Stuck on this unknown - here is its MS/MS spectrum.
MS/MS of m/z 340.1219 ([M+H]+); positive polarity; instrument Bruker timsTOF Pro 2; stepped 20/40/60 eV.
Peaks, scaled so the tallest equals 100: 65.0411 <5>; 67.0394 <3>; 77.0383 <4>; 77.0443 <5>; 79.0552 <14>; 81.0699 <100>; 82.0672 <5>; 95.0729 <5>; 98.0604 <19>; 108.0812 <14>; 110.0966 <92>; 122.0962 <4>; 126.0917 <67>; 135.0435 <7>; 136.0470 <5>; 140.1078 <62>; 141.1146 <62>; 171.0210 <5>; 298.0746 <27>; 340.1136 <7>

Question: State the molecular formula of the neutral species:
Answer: C16H21NO5S
Question: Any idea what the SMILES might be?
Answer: Cc1ccc(S(=O)(=O)N2CCOC(C)(C3CC3)C2)cc1C(=O)O
Question: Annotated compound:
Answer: 5-[(2-cyclopropyl-2-methylmorpholin-4-yl)sulfonyl]-2-methylbenzoic acid
